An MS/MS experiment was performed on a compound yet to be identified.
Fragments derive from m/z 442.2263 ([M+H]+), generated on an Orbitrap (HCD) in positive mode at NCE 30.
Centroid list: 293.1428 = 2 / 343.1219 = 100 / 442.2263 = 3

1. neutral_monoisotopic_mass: 441.2198
2. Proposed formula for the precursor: C23H32N5O2S+
3. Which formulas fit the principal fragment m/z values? 343.1219 C17H19N4O2S+
4. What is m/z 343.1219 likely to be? C17H19N4O2S+
5. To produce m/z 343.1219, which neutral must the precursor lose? C6H13N
6. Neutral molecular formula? C23H31N5O2S
7. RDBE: 11
8. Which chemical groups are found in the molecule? amide; methoxy; aniline nitrogen; thioether; benzene ring; piperazine; pyrimidine
9. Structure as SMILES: COc1ccccc1N1CCN(c2cc(SCC(=O)NC3CCCCC3)ncn2)CC1
10. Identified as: N-CYCLOHEXYL-2-({6-[4-(2-METHOXYPHENYL)PIPERAZIN-1-YL]PYRIMIDIN-4-YL}SULFANYL)ACETAMIDE
